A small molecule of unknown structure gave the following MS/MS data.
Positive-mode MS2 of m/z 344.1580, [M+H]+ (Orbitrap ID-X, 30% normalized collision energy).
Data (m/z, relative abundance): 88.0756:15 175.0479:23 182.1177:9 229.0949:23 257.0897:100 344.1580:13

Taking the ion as [M+H]+, the neutral mass is 344.1580 - 1.0073 = 343.1507 Da.
formula_candidates=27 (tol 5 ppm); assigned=C16H20F3N3O2; error=-0.1 ppm; rdbe=7
Fragment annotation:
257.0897 C12H12F3N2O+, loss of morpholine (C4H9NO)
229.0949 C11H12F3N2+, loss of C5H9NO2
182.1177 C10H16NO2+, loss of C6H5F3N2
175.0479 C7H6F3N2+, loss of C9H15NO2
88.0756 C4H10NO+, loss of C12H11F3N2O
Bond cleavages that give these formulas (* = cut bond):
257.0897 *C(=O)C1CCN(c2ncccc2C(F)(F)F)CC1
229.0949 *C1CCN(c2ncccc2C(F)(F)F)CC1
182.1177 *CCC(CC*)C(=O)N1CCOCC1
88.0756 *N1CCOCC1
So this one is 4-{1-[3-(trifluoromethyl)pyridin-2-yl]piperidine-4-carbonyl}morpholine, C16H20F3N3O2, with SMILES O=C(C1CCN(c2ncccc2C(F)(F)F)CC1)N1CCOCC1.
